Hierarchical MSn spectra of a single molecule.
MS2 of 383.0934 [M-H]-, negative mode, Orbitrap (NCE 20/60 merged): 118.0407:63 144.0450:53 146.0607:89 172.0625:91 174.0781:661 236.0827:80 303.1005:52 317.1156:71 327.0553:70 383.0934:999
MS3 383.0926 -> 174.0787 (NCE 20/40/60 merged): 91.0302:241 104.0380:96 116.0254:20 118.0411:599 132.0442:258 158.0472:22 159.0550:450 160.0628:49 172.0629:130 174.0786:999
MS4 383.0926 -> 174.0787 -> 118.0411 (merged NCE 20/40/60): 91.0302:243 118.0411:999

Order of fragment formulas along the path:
C17H15N6O3S- -(C9H7NO3S)-> C8H8N5- -(C2H4N2)-> C6H4N3-
FORMULA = C17H16N6O3S
SMILES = C1CC(=O)Nc2ccc(S(=O)(=O)Nc3cncc(-c4nncn4C)c3)cc21
